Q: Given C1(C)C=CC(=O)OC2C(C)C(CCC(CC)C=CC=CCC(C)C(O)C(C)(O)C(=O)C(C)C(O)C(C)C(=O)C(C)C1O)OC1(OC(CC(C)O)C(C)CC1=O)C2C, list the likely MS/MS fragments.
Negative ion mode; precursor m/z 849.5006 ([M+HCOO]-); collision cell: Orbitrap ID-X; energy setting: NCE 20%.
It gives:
ProductMz: 129.055 113.061 243.123 587.358 141.055 71.013 101.060 195.102 185.081 167.071 99.045 179.107
RelativeIntensity: 999 882 576 454 337 330 302 229 229 185 115 90
ion: [C6H9O3-] [C6H9O2-] - [C34H51O8-] [C7H9O3-] [C3H3O2-] [C5H9O2-] [C11H15O3-] [C9H13O4-] [C9H11O3-] [C5H7O2-] [C11H15O2-]
